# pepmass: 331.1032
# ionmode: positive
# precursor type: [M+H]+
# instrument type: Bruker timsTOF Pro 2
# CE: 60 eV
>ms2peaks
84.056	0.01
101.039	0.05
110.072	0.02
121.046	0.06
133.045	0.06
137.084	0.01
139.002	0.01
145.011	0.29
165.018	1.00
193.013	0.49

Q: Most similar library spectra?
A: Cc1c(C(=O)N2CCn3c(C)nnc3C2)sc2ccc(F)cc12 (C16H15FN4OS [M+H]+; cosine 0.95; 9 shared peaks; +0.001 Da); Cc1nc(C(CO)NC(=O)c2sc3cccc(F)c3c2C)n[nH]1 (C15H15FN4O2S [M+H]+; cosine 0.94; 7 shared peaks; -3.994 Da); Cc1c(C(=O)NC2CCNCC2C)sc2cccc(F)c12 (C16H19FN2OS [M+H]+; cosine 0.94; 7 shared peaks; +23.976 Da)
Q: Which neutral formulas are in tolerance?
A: C16H15FN4OS (+2.6 ppm), C12H21ClF2N2O2S (-6.4 ppm), C17H16FN2O2P (+7.8 ppm); 74 CHNOPSFCl formulas within 10 ppm
Q: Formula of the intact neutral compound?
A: C16H15FN4OS
Q: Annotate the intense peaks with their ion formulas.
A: 193.013 C10H6FOS+; 165.018 C9H6FS+
Q: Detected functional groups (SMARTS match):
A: amide, benzene ring, thiophene, aryl fluoride
Q: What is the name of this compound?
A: 7-(4-fluoro-3-methyl-1-benzothiophene-2-carbonyl)-3-methyl-5H,6H,7H,8H-[1,2,4]triazolo[4,3-a]pyrazine
Q: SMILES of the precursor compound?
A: Cc1c(C(=O)N2CCn3c(C)nnc3C2)sc2cccc(F)c12
